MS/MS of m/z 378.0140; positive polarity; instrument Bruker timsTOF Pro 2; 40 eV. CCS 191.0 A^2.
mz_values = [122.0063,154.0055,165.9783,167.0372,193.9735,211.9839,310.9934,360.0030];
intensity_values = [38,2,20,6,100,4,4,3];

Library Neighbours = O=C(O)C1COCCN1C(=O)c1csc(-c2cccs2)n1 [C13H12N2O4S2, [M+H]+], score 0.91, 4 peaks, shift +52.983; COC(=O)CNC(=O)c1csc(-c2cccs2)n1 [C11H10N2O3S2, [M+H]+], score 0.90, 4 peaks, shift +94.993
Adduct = [M+H]+
Candidate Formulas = C9H9ClF4N5O3P (-0.1 ppm), C16H12ClN3O2S2 (+2.1 ppm), C8H13ClF4NO7P (+3.4 ppm), C20H6F2NO3P (+3.7 ppm), C19H8NO6P (-5.8 ppm); 166 CHNOPSFCl formulas within 10 ppm
Formula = C16H12ClN3O2S2
Fragments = 310.9934 C15H7N2O2S2+; 193.9735 C8H4NOS2+; 167.0372 C8H8ClN2+; 165.9783 C7H4NS2+
Smiles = CNC(=O)c1ccc(Cl)c(NC(=O)c2csc(-c3cccs3)n2)c1
